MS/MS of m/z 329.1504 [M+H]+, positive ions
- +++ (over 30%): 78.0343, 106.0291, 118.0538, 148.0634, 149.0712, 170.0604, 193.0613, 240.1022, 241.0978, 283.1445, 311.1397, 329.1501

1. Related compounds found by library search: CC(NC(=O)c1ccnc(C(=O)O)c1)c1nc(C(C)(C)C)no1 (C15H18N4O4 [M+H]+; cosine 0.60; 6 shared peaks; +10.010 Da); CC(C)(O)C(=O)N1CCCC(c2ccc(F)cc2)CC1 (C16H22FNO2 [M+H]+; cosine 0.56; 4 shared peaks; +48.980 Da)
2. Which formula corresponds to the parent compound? C18H20N2O4
3. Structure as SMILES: CC(C)c1ccccc1OCCNC(=O)c1ccc(C(=O)O)nc1
4. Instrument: Bruker timsTOF Pro 2
5. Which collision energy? 20/40/60 eV combined
6. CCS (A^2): 179.6
